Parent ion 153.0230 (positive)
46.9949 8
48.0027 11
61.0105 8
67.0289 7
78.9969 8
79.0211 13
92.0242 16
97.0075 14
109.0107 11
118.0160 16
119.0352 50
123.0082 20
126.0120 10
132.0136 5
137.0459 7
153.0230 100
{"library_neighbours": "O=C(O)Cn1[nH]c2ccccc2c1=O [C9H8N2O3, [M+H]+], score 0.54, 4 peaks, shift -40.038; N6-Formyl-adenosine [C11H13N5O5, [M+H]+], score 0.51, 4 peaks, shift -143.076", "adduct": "[M+H]+", "formula": "C5H4N4S", "fragments": "119.0352 C5H3N4+", "smiles": "c12[nH]cnc1ncnc2S", "name": "mercaptopurine", "instrument": "Orbitrap ID-X", "collision_energy": "merged NCE 20/45/60"}
